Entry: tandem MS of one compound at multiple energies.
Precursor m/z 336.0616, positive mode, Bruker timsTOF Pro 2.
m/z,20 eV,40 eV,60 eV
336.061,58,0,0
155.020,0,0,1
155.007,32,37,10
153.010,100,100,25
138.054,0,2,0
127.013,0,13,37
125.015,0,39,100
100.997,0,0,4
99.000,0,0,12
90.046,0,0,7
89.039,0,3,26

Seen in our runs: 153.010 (C8H6ClO+) tops the low-energy scan, 125.015 (C7H6Cl+) tops the high-energy scan.
{"adduct": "[M+H]+", "fragments": "153.010 C8H6ClO+, 125.015 C7H6Cl+, 89.039 C7H5+", "formula": "C14H13ClF3NO3", "smiles": "c1(C)cc(C(=O)N2CC(C(=O)O)C(C(F)(F)F)C2)ccc1Cl", "name": "(3S,4S)-1-(4-chloro-3-methylbenzoyl)-4-(trifluoromethyl)pyrrolidine-3-carboxylic acid"}
